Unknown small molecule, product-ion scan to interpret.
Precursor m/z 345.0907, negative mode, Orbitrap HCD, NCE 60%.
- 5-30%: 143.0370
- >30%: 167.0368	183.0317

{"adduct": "[M-H]-", "formula": "C17H18N2O4S", "smiles": "CC1CN(S(=O)(=O)c2ccc3c4c(cccc24)C(=O)N3)CC(C)O1", "name": "6-[(2,6-dimethylmorpholino)sulfonyl]benzo[cd]indol-2(1H)-one"}
